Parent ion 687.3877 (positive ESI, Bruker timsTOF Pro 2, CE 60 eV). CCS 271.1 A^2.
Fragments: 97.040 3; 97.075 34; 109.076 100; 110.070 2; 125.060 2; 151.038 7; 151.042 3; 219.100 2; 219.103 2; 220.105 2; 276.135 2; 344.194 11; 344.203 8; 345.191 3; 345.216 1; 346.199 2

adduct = [2M+H]+
formula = C19H25N3O3
smiles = Cn1ncc(CNC(=O)c2ccc(OC)c(OC3CCCC3)c2)c1C
name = 3-(cyclopentyloxy)-N-[(1,5-dimethyl-1H-pyrazol-4-yl)methyl]-4-methoxybenzamide
